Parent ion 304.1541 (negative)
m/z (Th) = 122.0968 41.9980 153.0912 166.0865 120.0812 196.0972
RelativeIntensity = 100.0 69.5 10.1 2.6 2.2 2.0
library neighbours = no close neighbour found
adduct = [M-H]-
formula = C17H23NO4
smiles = O=C(NC(CC1CCCCC1)C(=O)O)OCc1ccccc1
instrument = Orbitrap ID-X
collision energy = NCE 60%
